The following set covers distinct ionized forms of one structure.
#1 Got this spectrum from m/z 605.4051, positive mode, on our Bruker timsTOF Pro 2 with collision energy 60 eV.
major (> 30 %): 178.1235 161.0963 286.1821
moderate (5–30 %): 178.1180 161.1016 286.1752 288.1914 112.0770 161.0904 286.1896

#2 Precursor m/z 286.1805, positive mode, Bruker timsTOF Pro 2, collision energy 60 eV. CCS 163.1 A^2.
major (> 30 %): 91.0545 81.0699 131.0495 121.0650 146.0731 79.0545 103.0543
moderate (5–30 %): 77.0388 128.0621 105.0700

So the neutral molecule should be 302.1989 from 605.4051 as [2M+H]+; 302.1998 from 286.1805 as [M+H-NH3]+.
{"formula": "C18H26N2O2", "fragments": "from the [2M+H]+ precursor, 286.1821 C18H24NO2+; 178.1235 C11H16NO+; 161.0963 C11H13O+; 112.0770 C6H10NO+", "smiles": "COc1ccccc1C1CCCN1C(=O)C1CCCC(N)C1", "name": "3-[2-(2-methoxyphenyl)pyrrolidine-1-carbonyl]cyclohexan-1-amine"}
